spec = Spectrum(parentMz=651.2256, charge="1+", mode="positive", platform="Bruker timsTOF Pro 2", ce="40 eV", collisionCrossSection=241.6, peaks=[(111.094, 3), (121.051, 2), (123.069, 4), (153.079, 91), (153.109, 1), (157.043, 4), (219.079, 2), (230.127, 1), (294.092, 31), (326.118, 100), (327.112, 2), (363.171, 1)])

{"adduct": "[2M+H]+", "formula": "C14H19N3O4S", "smiles": "COCOc1ccc(NS(=O)(=O)c2cn(C(C)C)cn2)cc1", "name": "N-[4-(methoxymethoxy)phenyl]-1-(propan-2-yl)-1H-imidazole-4-sulfonamide"}
